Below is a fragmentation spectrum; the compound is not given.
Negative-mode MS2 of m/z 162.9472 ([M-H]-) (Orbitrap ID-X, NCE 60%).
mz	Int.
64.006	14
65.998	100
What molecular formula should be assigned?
C4H2Cl2N2O
What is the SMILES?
O=c1cc(Cl)[nH]nc1Cl
Give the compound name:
3,6-Dichloropyridazin-4-ol
